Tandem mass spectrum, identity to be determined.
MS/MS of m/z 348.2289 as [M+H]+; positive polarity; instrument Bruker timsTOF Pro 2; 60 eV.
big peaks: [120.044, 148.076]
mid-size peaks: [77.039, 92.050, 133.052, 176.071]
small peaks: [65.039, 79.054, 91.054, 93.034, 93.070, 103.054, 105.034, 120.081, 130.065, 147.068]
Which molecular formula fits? C19H29N3O3
Any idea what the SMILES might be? CC1CN(CC(C)(C)O)CCN1C(=O)c1ccc2c(c1)N(C)CCO2
